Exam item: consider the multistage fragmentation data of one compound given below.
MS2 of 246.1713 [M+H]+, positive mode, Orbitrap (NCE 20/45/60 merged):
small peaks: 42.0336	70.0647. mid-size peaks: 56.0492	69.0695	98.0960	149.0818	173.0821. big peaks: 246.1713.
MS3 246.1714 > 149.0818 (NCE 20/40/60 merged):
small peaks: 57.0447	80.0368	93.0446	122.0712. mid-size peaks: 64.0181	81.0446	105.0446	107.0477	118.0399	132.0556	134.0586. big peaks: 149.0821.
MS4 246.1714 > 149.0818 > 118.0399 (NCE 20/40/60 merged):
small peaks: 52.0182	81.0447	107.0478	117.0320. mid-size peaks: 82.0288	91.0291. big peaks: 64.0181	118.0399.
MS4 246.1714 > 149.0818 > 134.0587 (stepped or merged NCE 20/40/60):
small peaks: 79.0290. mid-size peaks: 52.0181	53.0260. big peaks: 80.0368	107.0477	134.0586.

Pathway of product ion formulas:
C13H20N5+ -(C6H11N)-> C7H9N4+ -(CH5N)-> C6H4N3+
C13H20N5+ -(C6H11N)-> C7H9N4+ -(CH3)-> C6H6N4+
Anyone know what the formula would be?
C13H19N5
Inferred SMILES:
CC1CCNCC1N(C)c1ncnc2[nH]ccc12
